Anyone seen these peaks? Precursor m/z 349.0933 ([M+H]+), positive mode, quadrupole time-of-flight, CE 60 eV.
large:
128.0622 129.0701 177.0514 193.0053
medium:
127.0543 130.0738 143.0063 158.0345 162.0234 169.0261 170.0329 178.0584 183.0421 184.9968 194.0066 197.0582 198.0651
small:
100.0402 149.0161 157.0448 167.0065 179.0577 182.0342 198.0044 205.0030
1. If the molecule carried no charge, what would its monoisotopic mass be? 348.0852
2. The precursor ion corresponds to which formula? C15H17ClF3N2O2+
3. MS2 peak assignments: 198.0651 C11H9F3+; 184.9968 C9H4ClF2+; 177.0514 C11H7F2+; 129.0701 C10H9+; 128.0622 C10H8+
4. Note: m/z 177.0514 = C11H7F2+
5. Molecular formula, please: C15H16ClF3N2O2
6. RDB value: 7
7. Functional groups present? amide; benzene ring; trifluoromethyl; aryl chloride
8. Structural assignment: FC(F)(F)c1ccc(Cl)c(C2(CNC(=O)CC(=O)NC)CC2)c1
